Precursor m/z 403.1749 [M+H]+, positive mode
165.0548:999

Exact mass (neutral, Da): 402.1679
Anyone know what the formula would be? C22H26O7
So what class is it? Organoheterocyclic compounds > Azaphilones
Top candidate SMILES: CCCC1=CC2=C(CO1)C(=O)C(C)(OC(=O)c1c(C)cc(OC)cc1O)C(O)C2
MS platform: Orbitrap ID-X
Collision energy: NCE 20
